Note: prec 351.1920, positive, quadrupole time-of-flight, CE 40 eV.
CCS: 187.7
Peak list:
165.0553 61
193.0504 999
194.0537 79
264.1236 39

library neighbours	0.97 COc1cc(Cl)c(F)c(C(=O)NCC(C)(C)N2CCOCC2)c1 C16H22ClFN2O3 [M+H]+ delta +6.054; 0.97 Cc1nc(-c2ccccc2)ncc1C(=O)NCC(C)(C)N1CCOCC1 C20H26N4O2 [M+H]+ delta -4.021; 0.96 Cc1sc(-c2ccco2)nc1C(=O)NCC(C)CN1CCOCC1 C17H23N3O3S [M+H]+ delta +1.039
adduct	[M+H]+
formula	C18H26N2O5
fragments	264.1236 C14H18NO4+; 193.0504 C10H9O4+; 165.0553 C9H9O3+
neutral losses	C4H9NO (morpholine) to 264.1236
smiles	COc1cc(C(=O)NCC(C)(C)N2CCOCC2)cc2c1OCCO2
